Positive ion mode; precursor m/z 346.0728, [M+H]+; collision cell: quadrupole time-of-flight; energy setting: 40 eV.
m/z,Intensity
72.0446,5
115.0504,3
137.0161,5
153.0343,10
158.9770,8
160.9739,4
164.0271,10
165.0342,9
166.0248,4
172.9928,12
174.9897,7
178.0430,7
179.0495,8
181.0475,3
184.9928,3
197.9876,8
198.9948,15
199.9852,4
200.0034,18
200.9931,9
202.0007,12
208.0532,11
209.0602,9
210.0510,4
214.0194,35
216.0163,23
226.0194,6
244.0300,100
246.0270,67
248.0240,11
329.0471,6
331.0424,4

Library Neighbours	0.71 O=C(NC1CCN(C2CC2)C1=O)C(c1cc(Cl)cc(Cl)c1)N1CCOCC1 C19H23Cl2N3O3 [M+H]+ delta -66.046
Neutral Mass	345.0647
Candidate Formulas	C21H7N5O (+1.3 ppm), C11H16N5O4PS (-1.6 ppm), C14H17Cl2N3O3 (+2.4 ppm), C15H12ClN5O3 (+7.7 ppm); 98 CHNOPSFCl formulas within 10 ppm
Formula	C14H17Cl2N3O3
Fragments	244.0300 C11H12Cl2NO+, 214.0194 C10H10Cl2N+, 200.0034 C9H8Cl2N+
Groups	amide; imide; tertiary amine; urea; benzene ring; morpholine; aryl chloride
Smiles	Clc1cc(C2CN(CCC(=O)NC(N)=O)CCO2)ccc1Cl
